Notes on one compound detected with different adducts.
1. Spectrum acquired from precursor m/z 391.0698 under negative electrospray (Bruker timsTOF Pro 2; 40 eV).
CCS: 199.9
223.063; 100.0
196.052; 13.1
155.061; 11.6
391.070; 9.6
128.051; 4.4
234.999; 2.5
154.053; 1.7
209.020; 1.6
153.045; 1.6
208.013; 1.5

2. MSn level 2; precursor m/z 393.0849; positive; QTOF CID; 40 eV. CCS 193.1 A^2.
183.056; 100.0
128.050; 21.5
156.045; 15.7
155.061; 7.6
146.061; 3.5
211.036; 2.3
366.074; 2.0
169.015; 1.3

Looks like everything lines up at 392.0771 from 391.0698 as [M-H]-, 392.0776 from 393.0849 as [M+H]+ neutral.
FORMULA: C20H16N4OS2
FRAGMENTS: from the [M-H]- precursor, 196.052 C11H6N3O-; 155.061 C10H7N2-
SMILES: Cc1ccc(-c2nc(NC(=O)c3ccccc3-c3cncnc3)sc2C)s1
